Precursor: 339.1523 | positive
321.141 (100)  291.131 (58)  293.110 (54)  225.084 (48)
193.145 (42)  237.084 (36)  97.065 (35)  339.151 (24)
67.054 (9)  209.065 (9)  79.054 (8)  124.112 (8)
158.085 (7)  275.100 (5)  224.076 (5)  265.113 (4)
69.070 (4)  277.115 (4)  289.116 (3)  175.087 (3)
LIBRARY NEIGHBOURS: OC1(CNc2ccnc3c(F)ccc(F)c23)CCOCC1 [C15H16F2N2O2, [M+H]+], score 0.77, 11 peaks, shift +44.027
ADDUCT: [M+H]+
FORMULA: C17H20F2N2O3
FRAGMENTS: 321.141 C17H19F2N2O2+; 293.110 C15H15F2N2O2+; 291.131 C16H17F2N2O+; 237.084 C12H11F2N2O+; 225.084 C11H11F2N2O+
GROUPS: alcohol; benzene ring; pyridine
SMILES: Cc1cc(NCC2(O)CCOCC2)c2cc(OC(F)F)ccc2n1
NAME: 4-({[6-(difluoromethoxy)-2-methylquinolin-4-yl]amino}methyl)oxan-4-ol
INSTRUMENT: Bruker timsTOF Pro 2
COLLISION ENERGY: 40 eV
CCS: 179.2
